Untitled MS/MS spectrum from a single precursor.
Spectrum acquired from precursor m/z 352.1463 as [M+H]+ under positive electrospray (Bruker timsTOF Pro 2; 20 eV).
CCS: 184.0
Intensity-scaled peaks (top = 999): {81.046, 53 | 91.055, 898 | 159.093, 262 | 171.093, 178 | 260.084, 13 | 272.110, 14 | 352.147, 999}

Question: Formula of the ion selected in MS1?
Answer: C20H19FN3O2+
Question: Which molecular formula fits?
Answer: C20H18FN3O2
Question: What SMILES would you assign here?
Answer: O=C(NCc1cnn(Cc2ccccc2)c1)C1Cc2cc(F)ccc2O1
